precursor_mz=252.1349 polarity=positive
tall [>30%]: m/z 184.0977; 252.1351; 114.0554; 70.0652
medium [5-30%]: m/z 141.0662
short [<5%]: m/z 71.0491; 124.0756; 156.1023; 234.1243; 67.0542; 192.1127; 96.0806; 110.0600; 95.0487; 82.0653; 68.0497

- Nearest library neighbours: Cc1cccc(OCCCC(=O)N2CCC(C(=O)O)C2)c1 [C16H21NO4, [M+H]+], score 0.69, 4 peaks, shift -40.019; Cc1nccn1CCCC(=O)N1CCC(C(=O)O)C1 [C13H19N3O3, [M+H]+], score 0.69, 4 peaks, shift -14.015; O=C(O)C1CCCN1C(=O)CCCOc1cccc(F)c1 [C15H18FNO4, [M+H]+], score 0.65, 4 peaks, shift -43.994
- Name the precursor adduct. [M+H]+
- Enter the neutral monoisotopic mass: 251.1270
- Candidate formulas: C12H17N3O3 (+2.5 ppm), C10H22NO4P (-4.1 ppm), C12H17F4N (-8.3 ppm); 9 CHNOPSFCl formulas within 10 ppm
- Deduce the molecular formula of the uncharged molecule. C12H17N3O3
- Major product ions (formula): 184.0977 C9H14NO3+, 114.0554 C5H8NO2+, 71.0491 C4H7O+, 70.0652 C4H8N+
- Anything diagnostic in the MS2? 70.0652 = pyrrolinium (proline/pyrrolidine immonium)
- Deduced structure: O=C(O)CC1CCCN1C(=O)CCn1ccnc1
- Which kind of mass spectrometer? Bruker timsTOF Pro 2
- Which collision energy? stepped 20/40/60 eV
- Collision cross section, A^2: 151.9
